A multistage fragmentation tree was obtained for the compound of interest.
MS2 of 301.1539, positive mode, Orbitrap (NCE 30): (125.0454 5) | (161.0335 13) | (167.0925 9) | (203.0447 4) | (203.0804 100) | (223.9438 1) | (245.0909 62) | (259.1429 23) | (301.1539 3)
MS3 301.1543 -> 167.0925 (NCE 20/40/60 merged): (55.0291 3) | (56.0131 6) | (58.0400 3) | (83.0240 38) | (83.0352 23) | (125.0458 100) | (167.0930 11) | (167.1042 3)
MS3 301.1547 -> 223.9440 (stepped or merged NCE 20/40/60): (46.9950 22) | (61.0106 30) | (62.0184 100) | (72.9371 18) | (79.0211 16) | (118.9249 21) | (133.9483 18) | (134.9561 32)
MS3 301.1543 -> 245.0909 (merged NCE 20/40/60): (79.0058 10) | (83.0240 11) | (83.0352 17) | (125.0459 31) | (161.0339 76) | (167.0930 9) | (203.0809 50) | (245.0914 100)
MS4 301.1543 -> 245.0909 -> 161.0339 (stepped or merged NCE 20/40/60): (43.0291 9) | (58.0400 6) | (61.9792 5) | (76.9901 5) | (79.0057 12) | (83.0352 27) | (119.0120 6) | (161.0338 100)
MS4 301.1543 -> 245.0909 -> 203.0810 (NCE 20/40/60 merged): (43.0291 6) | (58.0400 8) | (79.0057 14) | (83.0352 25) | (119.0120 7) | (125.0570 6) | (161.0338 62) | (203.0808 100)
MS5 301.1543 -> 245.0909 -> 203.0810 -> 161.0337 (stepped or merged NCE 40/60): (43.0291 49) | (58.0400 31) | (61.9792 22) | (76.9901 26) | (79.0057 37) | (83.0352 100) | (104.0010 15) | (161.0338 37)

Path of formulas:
C12H22ClN6O+ -(C4H8)-> C8H14ClN6O+ -(C2H2O)-> C6H12ClN6+ -(C3H6)-> C3H6ClN6+
adduct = [M+H]+
formula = C12H21ClN6O
smiles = CCCCN(NC(C)=O)c1nc(Cl)nc(NC(C)C)n1
